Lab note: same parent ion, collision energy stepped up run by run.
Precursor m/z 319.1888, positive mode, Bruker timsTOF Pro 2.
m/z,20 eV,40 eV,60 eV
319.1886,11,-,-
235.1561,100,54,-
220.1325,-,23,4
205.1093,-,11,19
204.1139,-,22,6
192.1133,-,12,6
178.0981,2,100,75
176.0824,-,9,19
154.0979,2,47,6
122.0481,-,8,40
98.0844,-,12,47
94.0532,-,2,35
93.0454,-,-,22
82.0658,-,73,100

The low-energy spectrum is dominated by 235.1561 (C12H19N4O+), the high-energy spectrum by 82.0658 (C5H8N+).
- Which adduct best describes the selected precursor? [M+H]+
- Key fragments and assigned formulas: 235.1561 C12H19N4O+, 205.1093 C10H13N4O+, 204.1139 C11H14N3O+, 192.1133 C10H14N3O+, 178.0981 C9H12N3O+, 176.0824 C9H10N3O+, 154.0979 C7H12N3O+, 98.0844 C5H10N2+
- Identify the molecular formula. C15H22N6O2
- Output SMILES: COc1nc(C)nc(N2CCN(C)C(c3nc(C)no3)C2)c1C
